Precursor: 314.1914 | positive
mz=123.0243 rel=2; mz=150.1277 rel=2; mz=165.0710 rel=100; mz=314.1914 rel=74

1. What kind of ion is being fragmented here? [M+H]+
2. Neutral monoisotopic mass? 313.1842
3. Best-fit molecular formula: C20H24FNO
4. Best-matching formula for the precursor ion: C20H25FNO+
5. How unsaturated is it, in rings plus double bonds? 9
6. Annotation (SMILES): CCN(CCCC(=O)c1ccc(F)cc1)CCc1ccccc1
7. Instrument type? Orbitrap ID-X
8. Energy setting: 20% (normalized)
